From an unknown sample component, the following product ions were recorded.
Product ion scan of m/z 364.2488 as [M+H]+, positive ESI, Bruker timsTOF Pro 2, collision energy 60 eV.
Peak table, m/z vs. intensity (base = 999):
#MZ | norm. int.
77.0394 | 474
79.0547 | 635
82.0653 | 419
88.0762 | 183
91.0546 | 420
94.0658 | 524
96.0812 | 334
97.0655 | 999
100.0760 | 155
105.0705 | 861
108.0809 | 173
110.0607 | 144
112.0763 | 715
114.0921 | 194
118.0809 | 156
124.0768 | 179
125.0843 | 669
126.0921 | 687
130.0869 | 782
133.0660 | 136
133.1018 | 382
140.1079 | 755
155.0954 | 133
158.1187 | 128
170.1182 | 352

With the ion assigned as [M+H]+, the free molecule has mass 364.2488 - 1.0073 = 363.2415.
Elemental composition C21H33NO4 (+1.6 ppm, RDBE 6), picked from 18 formulas within 10 ppm.
Proposed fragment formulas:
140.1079 C8H14NO+, loss of C13H20O3
130.0869 C6H12NO2+, loss of C15H22O2
126.0921 C7H12NO+, loss of C14H22O3
125.0843 C7H11NO+, loss of C14H23O3
112.0763 C6H10NO+, loss of C15H24O3
105.0705 C8H9+, loss of C13H25NO4
97.0655 C6H9O+, loss of C15H25NO3
Give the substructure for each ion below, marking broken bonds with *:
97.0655 *CC1(*)CCOCC1
The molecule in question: 1-(4-tert-butylphenoxy)-3-{1,9-dioxa-4-azaspiro[5.5]undecan-4-yl}propan-2-ol (C21H33NO4), SMILES O1CCC2(CC1)CN(CC(O)COc1ccc(C(C)(C)C)cc1)CCO2.
Stereochemical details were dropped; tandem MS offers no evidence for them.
